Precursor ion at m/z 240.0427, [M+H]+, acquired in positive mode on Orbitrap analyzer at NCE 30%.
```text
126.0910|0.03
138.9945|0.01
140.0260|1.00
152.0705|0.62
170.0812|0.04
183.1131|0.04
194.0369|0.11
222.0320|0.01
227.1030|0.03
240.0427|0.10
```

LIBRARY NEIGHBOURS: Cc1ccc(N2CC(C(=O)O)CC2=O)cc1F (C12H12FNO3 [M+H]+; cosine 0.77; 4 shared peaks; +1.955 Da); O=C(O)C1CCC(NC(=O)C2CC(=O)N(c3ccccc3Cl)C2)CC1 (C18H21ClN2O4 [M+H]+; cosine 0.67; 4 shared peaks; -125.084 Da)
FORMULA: C11H10ClNO3
NEUTRAL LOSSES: CH2O2 (formic acid (or H2O + CO)) to 194.0369
GROUPS: carboxylic acid; lactam; benzene ring; aryl chloride
SMILES: O=C(O)C1CC(=O)N(c2ccc(Cl)cc2)C1
